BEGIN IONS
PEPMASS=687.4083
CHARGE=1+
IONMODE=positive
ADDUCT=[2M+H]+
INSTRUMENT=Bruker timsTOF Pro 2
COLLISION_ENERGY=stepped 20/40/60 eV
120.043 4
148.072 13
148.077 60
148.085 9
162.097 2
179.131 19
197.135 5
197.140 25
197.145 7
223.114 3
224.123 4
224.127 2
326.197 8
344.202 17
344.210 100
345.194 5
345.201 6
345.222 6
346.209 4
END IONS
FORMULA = C18H25N5O2
PRECURSOR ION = C36H51N10O4+
FRAGMENTS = 344.210 C18H26N5O2+, 197.140 C9H17N4O+, 148.077 C9H10NO+
RDBE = 9
SMILES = Cn1cnnc1C1CC(O)C(CNC(=O)c2cc[nH]c2C2CCC2)C1
